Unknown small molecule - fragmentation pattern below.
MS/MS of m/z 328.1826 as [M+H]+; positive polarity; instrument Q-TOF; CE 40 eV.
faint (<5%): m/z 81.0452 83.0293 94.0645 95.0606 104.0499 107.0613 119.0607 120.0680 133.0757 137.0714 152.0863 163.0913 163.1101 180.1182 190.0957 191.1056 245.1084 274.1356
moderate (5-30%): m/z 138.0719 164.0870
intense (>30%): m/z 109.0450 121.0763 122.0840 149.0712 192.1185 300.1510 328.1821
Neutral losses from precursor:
C2H4 (ethylene) to 300.1510
Identify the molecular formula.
C19H22FN3O
SMILES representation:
O=C(C1CCc2cncn2C1)N(Cc1ccccc1F)C1CCC1
